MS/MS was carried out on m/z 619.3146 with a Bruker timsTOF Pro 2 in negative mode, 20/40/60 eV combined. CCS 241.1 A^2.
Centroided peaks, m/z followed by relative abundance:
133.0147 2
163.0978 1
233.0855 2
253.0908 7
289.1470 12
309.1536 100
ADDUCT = [2M-H]-
FORMULA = C15H20F2N4O
PRECURSOR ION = C30H39F4N8O2-
FRAGMENTS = 309.1536 C15H19F2N4O-; 289.1470 C15H18FN4O-; 253.0908 C11H11F2N4O-
SMILES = CC(C)(C)n1cc(C#N)c(NC(=O)C2CCC(F)(F)CC2)n1
